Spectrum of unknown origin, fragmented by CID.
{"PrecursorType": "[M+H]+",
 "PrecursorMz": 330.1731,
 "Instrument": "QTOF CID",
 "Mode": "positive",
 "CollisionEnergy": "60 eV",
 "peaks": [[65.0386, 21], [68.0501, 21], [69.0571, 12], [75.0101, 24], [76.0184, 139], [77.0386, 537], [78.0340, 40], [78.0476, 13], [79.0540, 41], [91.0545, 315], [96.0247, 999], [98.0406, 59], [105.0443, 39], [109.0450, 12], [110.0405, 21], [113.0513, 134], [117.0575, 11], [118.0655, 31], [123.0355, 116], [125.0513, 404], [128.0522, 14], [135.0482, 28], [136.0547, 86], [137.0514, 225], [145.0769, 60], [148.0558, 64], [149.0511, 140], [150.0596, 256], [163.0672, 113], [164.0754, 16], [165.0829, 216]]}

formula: C17H20FN5O
smiles: C#CCCC1(CCC(=O)NC2CCN(c3ncccc3F)C2)N=N1
